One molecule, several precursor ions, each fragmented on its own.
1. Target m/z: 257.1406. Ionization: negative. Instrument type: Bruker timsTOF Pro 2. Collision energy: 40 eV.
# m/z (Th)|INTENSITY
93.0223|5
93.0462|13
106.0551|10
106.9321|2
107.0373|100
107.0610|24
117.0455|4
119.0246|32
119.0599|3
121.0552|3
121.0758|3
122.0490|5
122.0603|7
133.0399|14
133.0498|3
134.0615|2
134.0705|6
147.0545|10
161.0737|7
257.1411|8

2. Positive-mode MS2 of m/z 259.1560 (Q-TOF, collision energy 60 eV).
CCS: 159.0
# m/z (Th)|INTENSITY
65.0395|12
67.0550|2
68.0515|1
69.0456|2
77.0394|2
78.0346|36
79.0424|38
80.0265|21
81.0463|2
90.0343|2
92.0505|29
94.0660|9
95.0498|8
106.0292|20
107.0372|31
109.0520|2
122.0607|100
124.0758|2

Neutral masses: 258.1479 from 257.1406 as [M-H]-; 258.1487 from 259.1560 as [M+H]+.
FORMULA	C14H18N4O
FRAGMENTS	from the [M-H]- precursor, 133.0399 C7H5N2O-, 119.0246 C6H3N2O-, 107.0610 C6H7N2-, 106.0551 C6H6N2-, 93.0462 C5H5N2-
SMILES	COc1cncc(CN2CCCC2c2ncc[nH]2)c1
